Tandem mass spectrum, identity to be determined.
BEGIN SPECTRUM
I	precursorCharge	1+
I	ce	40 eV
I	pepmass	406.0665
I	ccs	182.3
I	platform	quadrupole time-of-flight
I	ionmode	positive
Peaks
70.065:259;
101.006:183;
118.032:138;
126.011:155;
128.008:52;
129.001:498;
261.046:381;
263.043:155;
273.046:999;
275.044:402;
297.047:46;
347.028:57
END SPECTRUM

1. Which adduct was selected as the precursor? [M+H]+
2. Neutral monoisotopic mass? 405.0584
3. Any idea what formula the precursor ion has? C15H21ClN3O4S2+
4. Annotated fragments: 347.028 C13H16ClN2O3S2+, 273.046 C11H14ClN2O2S+, 261.046 C10H14ClN2O2S+, 129.001 C5H5O2S+, 126.011 C6H5ClN+, 118.032 C4H8NOS+, 101.006 C4H5OS+, 70.065 C4H8N+
5. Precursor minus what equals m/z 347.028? C2H5NO
6. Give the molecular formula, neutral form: C15H20ClN3O4S2
7. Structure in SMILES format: NC(=O)CSCCC(=O)Nc1ccc(Cl)c(S(=O)(=O)N2CCCC2)c1
8. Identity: 3-[(carbamoylmethyl)sulfanyl]-N-[4-chloro-3-(pyrrolidine-1-sulfonyl)phenyl]propanamide
